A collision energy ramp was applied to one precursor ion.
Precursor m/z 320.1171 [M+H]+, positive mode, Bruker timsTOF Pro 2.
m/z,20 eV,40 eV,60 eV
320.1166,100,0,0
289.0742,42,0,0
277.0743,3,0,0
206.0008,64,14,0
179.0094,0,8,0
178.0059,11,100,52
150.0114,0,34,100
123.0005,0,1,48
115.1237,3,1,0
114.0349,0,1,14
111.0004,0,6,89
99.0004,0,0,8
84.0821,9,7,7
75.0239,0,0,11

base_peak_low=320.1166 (C16H19ClN3O2+); base_peak_high=150.0114 (C8H5ClN+)
fragments: 289.0742 C15H14ClN2O2+; 206.0008 C10H5ClNO2+; 178.0059 C9H5ClNO+; 150.0114 C8H5ClN+; 114.0349 C8H4N+; 111.0004 C6H4Cl+; 75.0239 C6H3+
formula: C16H18ClN3O2
smiles: CNC1CCN(C(=O)c2conc2-c2ccc(Cl)cc2)CC1
name: 1-[3-(4-chlorophenyl)-1,2-oxazole-4-carbonyl]-N-methylpiperidin-4-amine
